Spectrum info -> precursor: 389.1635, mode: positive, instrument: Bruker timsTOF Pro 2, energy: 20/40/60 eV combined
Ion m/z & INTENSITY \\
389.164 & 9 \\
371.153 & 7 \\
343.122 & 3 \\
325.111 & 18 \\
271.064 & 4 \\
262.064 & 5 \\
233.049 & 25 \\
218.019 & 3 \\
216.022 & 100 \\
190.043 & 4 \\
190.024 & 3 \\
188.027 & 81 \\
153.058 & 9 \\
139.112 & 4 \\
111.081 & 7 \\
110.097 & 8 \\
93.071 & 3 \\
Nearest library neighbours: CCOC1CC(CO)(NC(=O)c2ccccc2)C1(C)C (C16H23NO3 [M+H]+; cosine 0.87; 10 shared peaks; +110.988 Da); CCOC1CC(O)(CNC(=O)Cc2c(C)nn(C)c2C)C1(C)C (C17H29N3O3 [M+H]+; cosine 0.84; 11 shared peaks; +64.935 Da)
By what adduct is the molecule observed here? [M+H]+
Which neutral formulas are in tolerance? C21H25ClN2O3 (+2.2 ppm), C15H30Cl2N2O5 (+7.8 ppm), C17H21FN8S (-8.2 ppm), C11H20F4N8O3 (-8.3 ppm); 115 CHNOPSFCl formulas within 10 ppm
Predicted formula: C21H25ClN2O3
Fragment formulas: 371.153 C21H24ClN2O2+; 325.111 C19H18ClN2O+; 233.049 C12H10ClN2O+; 216.022 C12H7ClNO+; 188.027 C11H7ClN+; 153.058 C11H7N+; 111.081 C7H11O+; 110.097 C7H12N+
What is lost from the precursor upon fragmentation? H2O (water) to 371.153
Write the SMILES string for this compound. CCOC1CC(O)(CNC(=O)c2cc(-c3ccccn3)ccc2Cl)C1(C)C
